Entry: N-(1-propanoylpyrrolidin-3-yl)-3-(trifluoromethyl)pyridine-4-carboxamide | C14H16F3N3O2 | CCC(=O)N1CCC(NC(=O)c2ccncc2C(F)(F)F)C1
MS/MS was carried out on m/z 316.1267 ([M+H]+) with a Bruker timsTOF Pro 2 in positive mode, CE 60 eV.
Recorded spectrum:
strong (>30%): 146.0222 [C6H3F3N+] 174.0171 [C7H3F3NO+]
medium (5-30%): 119.0113 126.0159
weak (<5%): 70.0658 [C4H8N+] 99.0046 103.0299 131.0246 148.0377 [C6H5F3N+] 153.0261 [C7H3F2N2+] 162.0530 187.0492 194.0537
Collision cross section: 166.0
